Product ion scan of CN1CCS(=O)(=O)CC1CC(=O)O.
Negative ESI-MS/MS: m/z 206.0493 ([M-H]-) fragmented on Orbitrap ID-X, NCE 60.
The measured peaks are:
63.9620	999	O2S-
78.9855	164	CH3O2S-
79.9569	102	O3S-
